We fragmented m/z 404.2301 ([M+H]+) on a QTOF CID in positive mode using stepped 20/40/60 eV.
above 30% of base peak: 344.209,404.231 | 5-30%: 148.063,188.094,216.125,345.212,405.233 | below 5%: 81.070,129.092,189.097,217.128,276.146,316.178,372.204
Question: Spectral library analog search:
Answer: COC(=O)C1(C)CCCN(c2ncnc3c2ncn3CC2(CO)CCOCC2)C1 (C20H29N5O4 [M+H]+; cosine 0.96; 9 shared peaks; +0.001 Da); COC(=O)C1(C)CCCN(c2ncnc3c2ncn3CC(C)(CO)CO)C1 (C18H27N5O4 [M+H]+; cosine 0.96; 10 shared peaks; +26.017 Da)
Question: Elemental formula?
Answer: C20H29N5O4
Question: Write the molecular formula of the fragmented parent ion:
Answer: C20H30N5O4+
Question: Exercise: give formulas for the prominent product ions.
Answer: 372.204 C19H26N5O3+; 344.209 C18H26N5O2+; 316.178 C16H22N5O2+; 276.146 C13H18N5O2+; 216.125 C11H14N5+; 188.094 C9H10N5+; 148.063 C6H6N5+
Question: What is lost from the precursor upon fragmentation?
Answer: CH4O (methanol) to 372.204
Question: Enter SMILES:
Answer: COC(=O)C1(C)CCCN(c2ncnc3c2ncn3CC(CO)C2CCOC2)C1
